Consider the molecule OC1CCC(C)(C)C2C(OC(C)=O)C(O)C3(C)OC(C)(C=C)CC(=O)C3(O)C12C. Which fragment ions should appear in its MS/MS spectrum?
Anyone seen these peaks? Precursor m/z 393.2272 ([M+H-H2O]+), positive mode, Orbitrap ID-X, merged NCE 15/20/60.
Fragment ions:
| n | mz | abundance | ion |
| ----- | ----- | ----- | ----- |
| 1 | 175.148 | 100 |  |
| 2 | 119.085 | 87 | C9H11+ |
| 3 | 95.049 | 78 | C6H7O+ |
| 4 | 67.054 | 73 | C5H7+ |
| 5 | 219.138 | 66 | C14H19O2+ |
| 6 | 203.143 | 59 | C14H19O+ |
| 7 | 315.196 | 59 | C20H27O3+ |
| 8 | 133.101 | 55 | C10H13+ |
| 9 | 191.143 | 53 | C13H19O+ |
| 10 | 81.069 | 51 | C6H9+ |
| 11 | 393.225 | 44 | C22H33O6+ |
| 12 | 297.185 | 34 | C20H25O2+ |
| 13 | 121.101 | 33 | C9H13+ |
| 14 | 135.080 | 32 | C9H11O+ |
